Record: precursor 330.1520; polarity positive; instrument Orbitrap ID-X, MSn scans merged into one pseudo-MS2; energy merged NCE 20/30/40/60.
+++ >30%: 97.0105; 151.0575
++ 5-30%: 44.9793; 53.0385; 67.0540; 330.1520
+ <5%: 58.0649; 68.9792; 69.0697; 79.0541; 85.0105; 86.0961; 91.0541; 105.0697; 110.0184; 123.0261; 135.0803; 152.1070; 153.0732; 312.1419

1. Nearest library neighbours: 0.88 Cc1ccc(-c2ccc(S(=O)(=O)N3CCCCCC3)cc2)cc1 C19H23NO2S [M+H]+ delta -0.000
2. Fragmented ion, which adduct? [M+H]+
3. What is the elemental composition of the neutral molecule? C19H23NO2S
4. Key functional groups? amide, methoxy, benzene ring, thiophene
5. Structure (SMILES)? COc1cccc(CCNC(=O)C2(c3cccs3)CCCC2)c1
